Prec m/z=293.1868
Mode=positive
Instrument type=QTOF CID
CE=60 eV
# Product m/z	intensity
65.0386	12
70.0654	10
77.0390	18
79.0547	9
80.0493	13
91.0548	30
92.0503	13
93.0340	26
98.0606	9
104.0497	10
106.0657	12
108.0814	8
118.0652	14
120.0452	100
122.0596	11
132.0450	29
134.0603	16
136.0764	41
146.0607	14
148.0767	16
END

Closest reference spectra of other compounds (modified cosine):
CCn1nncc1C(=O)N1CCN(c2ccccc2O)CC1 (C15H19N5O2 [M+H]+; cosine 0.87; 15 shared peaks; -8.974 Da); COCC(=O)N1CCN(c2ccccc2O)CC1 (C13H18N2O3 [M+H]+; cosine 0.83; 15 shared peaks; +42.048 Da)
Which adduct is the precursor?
[M+H]+
Which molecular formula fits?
C16H24N2O3
Suggested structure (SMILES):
COCC(=O)N1CCN(c2ccccc2OC(C)C)CC1
